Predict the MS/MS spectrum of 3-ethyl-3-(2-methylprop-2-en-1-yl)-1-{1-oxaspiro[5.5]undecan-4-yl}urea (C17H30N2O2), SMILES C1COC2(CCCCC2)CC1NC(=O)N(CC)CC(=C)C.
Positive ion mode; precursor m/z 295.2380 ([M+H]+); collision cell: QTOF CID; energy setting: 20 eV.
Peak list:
- 100.1125 = 0.17 [C6H14N+]
- 126.0918 = 0.39 [C7H12NO+]
- 135.1173 = 0.12 [C10H15+]
- 143.1184 = 1.00 [C7H15N2O+]
- 153.1280 = 0.21 [C10H17O+]
- 169.1344 = 0.07 [C9H17N2O+]
- 199.1448 = 0.35 [C10H19N2O2+]
- 295.2388 = 0.50 [C17H31N2O2+]
